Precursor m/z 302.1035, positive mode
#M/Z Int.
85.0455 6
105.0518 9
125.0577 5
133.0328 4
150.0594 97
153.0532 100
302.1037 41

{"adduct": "[M+H]+", "candidate_formulas": "C11H18F3NO3S (+0.9 ppm), C10H17F2NO7 (-3.6 ppm), C11H16ClN5O3 (+6.8 ppm), C7H14F3N7OS (+9.8 ppm); 37 CHNOPSFCl formulas within 10 ppm", "formula": "C11H18F3NO3S", "smiles": "CC1(NC(=O)CC(C)(C)C(F)(F)F)CCS(=O)(=O)C1", "instrument": "Bruker timsTOF Pro 2", "collision_energy": "20 eV", "ccs": "158.4"}
